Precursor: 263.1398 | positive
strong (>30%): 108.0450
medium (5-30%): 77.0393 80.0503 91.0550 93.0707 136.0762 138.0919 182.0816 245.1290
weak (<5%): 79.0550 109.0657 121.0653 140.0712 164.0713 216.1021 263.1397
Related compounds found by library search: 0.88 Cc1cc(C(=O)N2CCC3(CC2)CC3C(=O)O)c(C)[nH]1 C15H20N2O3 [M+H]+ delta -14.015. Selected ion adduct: [M+H]+. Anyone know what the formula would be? C14H18N2O3. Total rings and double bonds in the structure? 7. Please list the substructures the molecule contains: carboxylic acid; amide; piperidine. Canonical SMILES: Cn1cccc1C(=O)N1CCC2(CC1)CC2C(=O)O. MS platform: Bruker timsTOF Pro 2. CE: stepped 20/40/60 eV. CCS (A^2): 161.1.
